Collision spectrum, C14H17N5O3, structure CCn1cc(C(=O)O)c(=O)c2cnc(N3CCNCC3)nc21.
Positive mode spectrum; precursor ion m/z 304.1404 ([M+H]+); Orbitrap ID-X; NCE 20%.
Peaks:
| m/z | rel. int. |
|---|---|
| 304.140 | 100 |
| 217.108 | 59 |
| 260.150 | 14 |
| 261.098 | 12 |
| 243.124 | 3 |
